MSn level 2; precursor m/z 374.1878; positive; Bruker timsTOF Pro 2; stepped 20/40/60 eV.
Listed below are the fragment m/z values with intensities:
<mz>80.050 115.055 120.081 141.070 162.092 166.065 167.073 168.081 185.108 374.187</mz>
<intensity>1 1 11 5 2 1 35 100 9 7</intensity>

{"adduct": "[M+H]+", "formula": "C23H23N3O2", "smiles": "CC(=O)NC(Cc1ccccc1)C(=O)NC(c1ccccc1)c1cccnc1"}
